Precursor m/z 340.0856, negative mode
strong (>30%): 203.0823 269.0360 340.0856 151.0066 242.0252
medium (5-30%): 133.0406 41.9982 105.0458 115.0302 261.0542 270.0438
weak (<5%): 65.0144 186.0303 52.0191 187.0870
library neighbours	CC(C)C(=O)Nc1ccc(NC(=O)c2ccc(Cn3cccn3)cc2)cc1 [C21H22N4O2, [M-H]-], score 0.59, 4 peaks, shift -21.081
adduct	[M-H]-
neutral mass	341.0931
formula	C18H16ClN3O2
fragments	270.0438 C14H9ClN3O-; 261.0542 C15H7N3O2-; 186.0303 C9H4N3O2-; 151.0066 C7H4ClN2-; 115.0302 C7H3N2-; 41.9982 CNO-
diagnostic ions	41.9982 = cyanate
smiles	c1(-c2nc(-c3ccc(Cl)cc3)no2)ccc(NC(=O)C(C)C)cc1
instrument	Orbitrap ID-X, MSn scans merged into one pseudo-MS2
collision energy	merged NCE 20/40/45/60
